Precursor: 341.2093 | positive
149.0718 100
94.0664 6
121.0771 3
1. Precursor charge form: [M+H]+
2. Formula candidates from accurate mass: C17H28F4O2 (-1.5 ppm), C16H29N4O2P (-2.3 ppm), C18H24N6O (+2.5 ppm), C10H28N8O3S (+4.5 ppm), C20H33ClS (+8.4 ppm); 33 CHNOPSFCl formulas within 10 ppm
3. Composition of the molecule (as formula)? C18H24N6O
4. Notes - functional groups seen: amide; pyridine; piperidine
5. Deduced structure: Cc1ccc(NC2CCN(C(=O)c3ccc(N(C)C)nc3)CC2)nn1
6. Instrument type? Bruker timsTOF Pro 2
7. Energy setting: 40 eV
8. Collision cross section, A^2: 186.1
